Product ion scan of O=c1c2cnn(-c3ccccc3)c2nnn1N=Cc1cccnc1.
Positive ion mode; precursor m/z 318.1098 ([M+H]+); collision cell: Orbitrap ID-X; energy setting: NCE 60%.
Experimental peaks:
65.038 42
92.049 100
93.057 7
95.049 9
104.049 22
105.045 13
131.060 18
159.055 12
190.065 7
205.076 11
206.084 15
216.069 11
217.076 6
232.087 9
233.095 8
260.082 12
